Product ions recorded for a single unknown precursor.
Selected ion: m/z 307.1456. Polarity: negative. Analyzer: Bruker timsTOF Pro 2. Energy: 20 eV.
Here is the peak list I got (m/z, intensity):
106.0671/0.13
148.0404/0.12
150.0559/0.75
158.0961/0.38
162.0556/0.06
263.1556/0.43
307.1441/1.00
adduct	[M-H]-
neutral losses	CO2 (carbon dioxide) to 263.1556
formula	C19H20N2O2
smiles	Cc1cc(C)c2cc(CNCc3ccc(C(=O)O)cc3)[nH]c2c1
